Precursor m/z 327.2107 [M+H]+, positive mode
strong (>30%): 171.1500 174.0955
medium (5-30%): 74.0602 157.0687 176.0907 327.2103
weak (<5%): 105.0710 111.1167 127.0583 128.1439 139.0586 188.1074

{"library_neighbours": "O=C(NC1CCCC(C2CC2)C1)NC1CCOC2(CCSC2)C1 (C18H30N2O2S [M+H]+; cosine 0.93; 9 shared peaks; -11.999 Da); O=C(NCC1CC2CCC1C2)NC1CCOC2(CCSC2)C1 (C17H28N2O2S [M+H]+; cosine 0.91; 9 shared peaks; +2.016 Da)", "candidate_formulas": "C10H30N8S2 (-0.2 ppm), C17H30N2O2S (+1.9 ppm), C14H28F2N2O4 (+5.2 ppm), C13H30N2O7 (-5.8 ppm); 24 CHNOPSFCl formulas within 10 ppm", "formula": "C17H30N2O2S", "rdbe": "4", "smiles": "C1CCCC(NC(=O)NC2CCOC3(CCSC3)C2)CCC1", "instrument": "Bruker timsTOF Pro 2", "collision_energy": "20 eV", "ccs": "184.3"}
